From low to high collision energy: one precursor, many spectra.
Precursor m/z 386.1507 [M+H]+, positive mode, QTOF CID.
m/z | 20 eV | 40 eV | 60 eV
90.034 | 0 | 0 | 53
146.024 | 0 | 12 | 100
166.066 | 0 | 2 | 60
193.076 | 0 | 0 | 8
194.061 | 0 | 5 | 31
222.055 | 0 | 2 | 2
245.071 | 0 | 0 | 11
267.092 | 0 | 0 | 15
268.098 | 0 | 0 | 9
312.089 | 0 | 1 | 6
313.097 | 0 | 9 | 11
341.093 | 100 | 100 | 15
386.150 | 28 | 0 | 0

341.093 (C21H13N2O3+) rules the low-energy spectrum, and 146.024 (C8H4NO2+) rules the high-energy one.
fragments: 341.093 C21H13N2O3+; 313.097 C20H13N2O2+; 267.092 C19H11N2+; 245.071 C16H9N2O+; 194.061 C13H8NO+; 166.066 C12H8N+; 146.024 C8H4NO2+; 90.034 C6H4N+
formula: C23H19N3O3
smiles: o1cccc1-c1cc(C(=O)Nc2ccccc2C(=O)N(C)C)c2ccccc2n1
